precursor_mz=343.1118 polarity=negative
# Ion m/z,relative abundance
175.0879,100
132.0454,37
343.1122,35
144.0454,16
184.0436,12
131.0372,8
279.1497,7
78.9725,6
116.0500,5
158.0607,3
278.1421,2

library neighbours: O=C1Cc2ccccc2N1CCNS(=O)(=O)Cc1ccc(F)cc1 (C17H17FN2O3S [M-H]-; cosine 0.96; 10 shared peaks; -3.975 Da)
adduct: [M-H]-
neutral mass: 344.1195
formula: C18H20N2O3S
fragments: 175.0879 C10H11N2O-, 144.0454 C9H6NO-, 132.0454 C8H6NO-
name: 1-(3-methylphenyl)-N-[2-(2-oxo-2,3-dihydro-1H-indol-1-yl)ethyl]methanesulfonamide
smiles: Cc1cccc(CS(=O)(=O)NCCN2C(=O)Cc3ccccc32)c1
instrument: Bruker timsTOF Pro 2
collision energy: stepped 20/40/60 eV
ccs: 173.7
